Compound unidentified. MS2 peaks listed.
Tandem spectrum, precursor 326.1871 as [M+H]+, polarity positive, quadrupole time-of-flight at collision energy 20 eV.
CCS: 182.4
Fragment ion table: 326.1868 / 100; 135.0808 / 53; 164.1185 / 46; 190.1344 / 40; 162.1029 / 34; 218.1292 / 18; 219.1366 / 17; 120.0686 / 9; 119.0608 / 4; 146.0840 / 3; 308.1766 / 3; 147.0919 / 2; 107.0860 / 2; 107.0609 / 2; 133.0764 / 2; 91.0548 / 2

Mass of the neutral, [M+H]+ basis: 326.1871 - 1.0073 = 325.1798 Da
Accurate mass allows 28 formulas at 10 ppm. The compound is C19H23N3O2 (+2.4 ppm, 10 rings plus double bonds).
Interpretation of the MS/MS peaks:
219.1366 C14H19O2+, loss of C5H5N3
218.1292 C12H16N3O+, loss of C7H8O
190.1344 C11H16N3+, loss of C8H8O2
164.1185 C9H14N3+, loss of C10H10O2
162.1029 C9H12N3+, loss of C10H12O2
146.0840 C9H10N2+, loss of C10H14NO2
135.0808 C9H11O+, loss of C10H13N3O
120.0686 C7H8N2+, loss of C12H16NO2
119.0608 C7H7N2+, loss of C12H17NO2
Observed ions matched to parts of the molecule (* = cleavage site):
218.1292 *C(C)C(=O)N1CCC(c2ccncn2)CC1
164.1185 *N1CCC(c2ccncn2)CC1
162.1029 *N1CCC(c2ccncn2)CC1
146.0840 *CCC(CC*)c1ccncn1
Conclusion: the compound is Cc1ccc(OC(C)C(=O)N2CCC(c3ccncn3)CC2)cc1, formula C19H23N3O2.
